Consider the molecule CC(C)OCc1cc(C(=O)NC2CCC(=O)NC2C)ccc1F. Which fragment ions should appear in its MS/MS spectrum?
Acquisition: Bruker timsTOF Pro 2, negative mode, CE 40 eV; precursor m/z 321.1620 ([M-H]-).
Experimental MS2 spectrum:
(87.024 | 5)
(107.030 | 74)
(110.061 | 9)
(124.033 | 10)
(151.057 | 5)
(167.088 | 100)
(210.095 | 37)
(223.115 | 12)
(250.125 | 12)
(262.125 | 5)
(278.156 | 5)
(321.161 | 14)
Ion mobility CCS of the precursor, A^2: 186.2
